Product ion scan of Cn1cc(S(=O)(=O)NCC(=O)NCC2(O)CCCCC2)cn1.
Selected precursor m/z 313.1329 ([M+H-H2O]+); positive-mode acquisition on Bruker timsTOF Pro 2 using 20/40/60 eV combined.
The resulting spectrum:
67.0548 | 9 = C5H7+ / 83.0610 | 12 = C4H7N2+ / 95.0861 | 100 = C7H11+ / 145.0071 | 92 = C4H5N2O2S+ / 162.0338 | 10 / 174.0337 | 65 / 219.0552 | 59 = C6H11N4O3S+ / 313.1339 | 17 = C13H21N4O3S+
CCS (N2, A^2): 177.7
